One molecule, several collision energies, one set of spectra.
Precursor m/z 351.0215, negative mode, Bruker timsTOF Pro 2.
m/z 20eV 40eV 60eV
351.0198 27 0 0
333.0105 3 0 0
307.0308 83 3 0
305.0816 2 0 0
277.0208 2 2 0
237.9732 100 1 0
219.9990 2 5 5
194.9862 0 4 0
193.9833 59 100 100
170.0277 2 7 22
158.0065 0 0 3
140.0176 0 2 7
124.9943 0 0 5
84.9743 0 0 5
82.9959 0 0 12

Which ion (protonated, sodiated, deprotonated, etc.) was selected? [M-H]-
State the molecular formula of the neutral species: C15H13ClN2O4S
Annotation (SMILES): O=C(O)C1COCCN1C(=O)c1csc(-c2ccc(Cl)cc2)n1
